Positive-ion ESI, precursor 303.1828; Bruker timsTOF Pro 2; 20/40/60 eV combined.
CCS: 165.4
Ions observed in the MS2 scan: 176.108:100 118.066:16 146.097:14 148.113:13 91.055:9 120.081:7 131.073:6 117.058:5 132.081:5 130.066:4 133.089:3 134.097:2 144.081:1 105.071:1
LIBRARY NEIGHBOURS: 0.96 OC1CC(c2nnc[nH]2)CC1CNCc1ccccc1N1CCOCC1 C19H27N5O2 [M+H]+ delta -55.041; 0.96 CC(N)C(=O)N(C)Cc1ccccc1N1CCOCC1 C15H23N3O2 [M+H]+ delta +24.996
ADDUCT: [M+H]+
FORMULA: C16H22N4O2
FRAGMENTS: 176.108 C11H14NO+, 148.113 C10H14N+, 146.097 C10H12N+, 118.066 C8H8N+, 91.055 C7H7+
DIAGNOSTIC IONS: 91.055 = benzyl/tropylium
SMILES: Cc1nnc(CN(C)Cc2ccccc2N2CCOCC2)o1
